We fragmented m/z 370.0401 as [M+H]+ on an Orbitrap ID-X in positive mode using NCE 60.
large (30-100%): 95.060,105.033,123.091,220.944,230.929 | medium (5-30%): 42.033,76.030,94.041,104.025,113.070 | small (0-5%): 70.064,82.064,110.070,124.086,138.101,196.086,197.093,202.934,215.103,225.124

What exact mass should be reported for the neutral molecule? 369.0338
What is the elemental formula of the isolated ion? C14H17IN3O+
Main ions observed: 230.929 C7H4IO+; 215.103 C12H13N3O+; 202.934 C6H4I+; 123.091 C7H11N2+; 110.070 C5H8N3+; 105.033 C7H5O+; 95.060 C5H7N2+; 76.030 C6H4+
Assignment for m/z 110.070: C5H8N3+
Which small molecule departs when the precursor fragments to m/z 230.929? C7H13N3
Are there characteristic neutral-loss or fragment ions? 105.033 = benzoyl
Neutral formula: C14H16IN3O
Degree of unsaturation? 8
Please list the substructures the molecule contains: amide, benzene ring, pyrazole
Structure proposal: CCn1nc(C)c(NC(=O)c2cccc(I)c2)c1C
Putative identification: N-(1-ethyl-3,5-dimethyl-1H-pyrazol-4-yl)-3-iodobenzamide
